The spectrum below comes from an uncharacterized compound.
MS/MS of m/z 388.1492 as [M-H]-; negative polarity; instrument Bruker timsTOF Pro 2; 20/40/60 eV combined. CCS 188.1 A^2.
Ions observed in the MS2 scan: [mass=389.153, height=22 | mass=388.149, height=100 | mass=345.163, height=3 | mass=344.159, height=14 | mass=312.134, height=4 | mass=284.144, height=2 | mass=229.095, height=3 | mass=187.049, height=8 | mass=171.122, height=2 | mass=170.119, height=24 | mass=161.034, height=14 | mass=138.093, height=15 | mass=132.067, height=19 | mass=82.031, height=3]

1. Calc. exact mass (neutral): 389.1562
2. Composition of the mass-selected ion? C17H21F3N3O4-
3. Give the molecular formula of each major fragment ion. 344.159 C16H21F3N3O2-; 170.119 C9H16NO2-; 161.034 C6H4F3N2-; 138.093 C8H12NO-; 132.067 C5H10NO3-
4. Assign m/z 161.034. C6H4F3N2-
5. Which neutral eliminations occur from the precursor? CO2 (carbon dioxide) to 344.159
6. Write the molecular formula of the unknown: C17H22F3N3O4
7. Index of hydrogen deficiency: 7
8. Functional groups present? carboxylic acid; amide; methoxy; pyridine; piperidine; trifluoromethyl
9. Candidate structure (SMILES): COCCN(CC(=O)O)C(=O)C1CCCN(c2ncccc2C(F)(F)F)C1
10. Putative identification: 2-[N-(2-methoxyethyl)-1-{1-[3-(trifluoromethyl)pyridin-2-yl]piperidin-3-yl}formamido]acetic acid
